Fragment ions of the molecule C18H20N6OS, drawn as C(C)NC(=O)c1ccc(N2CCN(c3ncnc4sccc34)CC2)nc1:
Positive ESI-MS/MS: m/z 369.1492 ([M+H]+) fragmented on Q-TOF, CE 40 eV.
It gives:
# intense, > 30 %
204.059 178.044 324.092
# moderate, 5–30 %
218.129 205.057 147.056 192.114 151.033 175.087
# faint, ≤ 5 %
282.082 255.034 190.099
CCS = 174.3
